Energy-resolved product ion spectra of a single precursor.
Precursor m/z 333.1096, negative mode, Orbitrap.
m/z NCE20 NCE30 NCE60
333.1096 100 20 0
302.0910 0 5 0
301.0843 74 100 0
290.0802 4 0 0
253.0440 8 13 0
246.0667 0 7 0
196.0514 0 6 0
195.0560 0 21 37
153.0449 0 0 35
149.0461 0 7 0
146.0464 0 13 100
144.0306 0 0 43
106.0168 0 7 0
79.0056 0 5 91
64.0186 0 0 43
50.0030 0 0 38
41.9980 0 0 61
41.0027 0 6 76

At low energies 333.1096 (C17H13N6O2-) dominates the spectrum; 146.0464 (C6H4N5-) does so at high energies.
What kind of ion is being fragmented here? [M-H]-. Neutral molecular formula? C17H14N6O2. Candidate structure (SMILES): COc1ccc2nnc(CNC(=O)c3ccc4ncccc4c3)n2n1.
